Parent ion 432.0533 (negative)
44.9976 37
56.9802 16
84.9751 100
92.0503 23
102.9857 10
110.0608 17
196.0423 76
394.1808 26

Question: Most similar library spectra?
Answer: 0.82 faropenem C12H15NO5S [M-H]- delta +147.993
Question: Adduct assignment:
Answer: [M+Cl]-
Question: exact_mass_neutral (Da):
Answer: 397.0831
Question: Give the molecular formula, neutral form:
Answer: C17H19NO8S
Question: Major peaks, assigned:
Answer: 84.9751 C3HOS-, 44.9976 CHO2-
Question: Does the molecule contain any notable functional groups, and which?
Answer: ester; lactam; alcohol; thioether
Question: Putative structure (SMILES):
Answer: Cc1oc(=O)oc1COC(=O)C1=C(C2CCCO2)SC2C(C(C)O)C(=O)N12
Question: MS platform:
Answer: Orbitrap ID-X, MSn scans merged into one pseudo-MS2
Question: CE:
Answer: stepped or merged NCE 15/20/40/60
